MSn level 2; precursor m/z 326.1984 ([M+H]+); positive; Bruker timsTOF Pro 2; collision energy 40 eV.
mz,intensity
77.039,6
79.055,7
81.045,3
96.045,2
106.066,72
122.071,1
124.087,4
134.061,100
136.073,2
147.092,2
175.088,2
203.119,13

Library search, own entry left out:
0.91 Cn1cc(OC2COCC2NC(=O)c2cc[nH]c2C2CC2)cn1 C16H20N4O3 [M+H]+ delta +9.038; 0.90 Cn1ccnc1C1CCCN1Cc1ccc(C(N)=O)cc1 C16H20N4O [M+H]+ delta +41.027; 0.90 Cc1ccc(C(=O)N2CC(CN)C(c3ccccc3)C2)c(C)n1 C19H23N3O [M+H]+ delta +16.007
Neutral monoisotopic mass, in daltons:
325.1903
Elemental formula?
C18H23N5O
Suggested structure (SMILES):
Cc1ccc(C(=O)N2CCC(N(C)Cc3ncccn3)C2)c(C)n1
